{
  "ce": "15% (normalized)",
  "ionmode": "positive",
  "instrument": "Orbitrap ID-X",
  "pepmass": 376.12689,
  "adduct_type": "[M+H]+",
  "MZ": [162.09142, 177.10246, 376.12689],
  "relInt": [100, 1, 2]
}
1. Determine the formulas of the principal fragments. 162.09142 C10H12NO+
2. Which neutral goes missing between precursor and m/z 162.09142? C9H5F3N2O
3. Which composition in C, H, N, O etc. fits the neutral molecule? C19H16F3N3O2
4. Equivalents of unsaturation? 12
5. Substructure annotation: alcohol; aniline nitrogen; benzene ring; trifluoromethyl
6. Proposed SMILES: OCC1CN(Cc2nc(-c3cccc(C(F)(F)F)c3)no2)c2ccccc21
7. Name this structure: [1-({3-[3-(trifluoromethyl)phenyl]-1,2,4-oxadiazol-5-yl}methyl)-2,3-dihydro-1H-indol-3-yl]methanol
